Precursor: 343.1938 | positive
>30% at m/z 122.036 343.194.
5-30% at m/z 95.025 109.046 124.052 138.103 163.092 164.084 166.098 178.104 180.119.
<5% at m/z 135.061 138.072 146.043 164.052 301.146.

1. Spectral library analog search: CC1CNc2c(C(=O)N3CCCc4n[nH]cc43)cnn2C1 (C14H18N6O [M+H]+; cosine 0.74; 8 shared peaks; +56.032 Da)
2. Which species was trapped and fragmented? [M+H]+
3. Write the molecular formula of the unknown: C19H23FN4O
4. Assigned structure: CC1CNc2c(C(=O)N3CC(c4ccc(F)cc4)CC3C)cnn2C1
5. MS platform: Bruker timsTOF Pro 2
6. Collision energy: stepped 20/40/60 eV
7. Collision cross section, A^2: 189.7
